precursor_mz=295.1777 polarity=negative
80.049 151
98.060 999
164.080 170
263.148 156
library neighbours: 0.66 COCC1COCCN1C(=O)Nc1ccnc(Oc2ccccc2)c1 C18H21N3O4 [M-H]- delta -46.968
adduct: [M-H]-
candidate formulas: C14H24N4O3 (+0.5 ppm), C9H25ClN8O (+3.3 ppm), C8H25N8O2P (+3.9 ppm), C13H28O7 (+5.0 ppm), C12H29N2O4P (-5.1 ppm); 14 CHNOPSFCl formulas within 10 ppm
formula: C14H24N4O3
precursor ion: C14H23N4O3-
rdbe: 5
smiles: COCC1COCCN1C(=O)Nc1cn(C)nc1C(C)C
instrument: Bruker timsTOF Pro 2
collision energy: 20/40/60 eV combined
ccs: 176.4
